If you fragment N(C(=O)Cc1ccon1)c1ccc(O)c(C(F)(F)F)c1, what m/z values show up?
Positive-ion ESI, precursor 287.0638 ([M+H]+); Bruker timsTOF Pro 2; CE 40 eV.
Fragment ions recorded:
(82.0296, 100%)
(158.0417, 55%)
(178.0477, 36%)
(110.0243, 18%)
(249.0471, 7%)
(130.0467, 7%)
(110.0404, 6%)
(194.0413, 6%)
(181.0341, 4%)
(166.0481, 3%)
(109.0527, 3%)
(269.0531, 3%)
(80.0509, 3%)
(173.0524, 3%)
CCS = 160.0
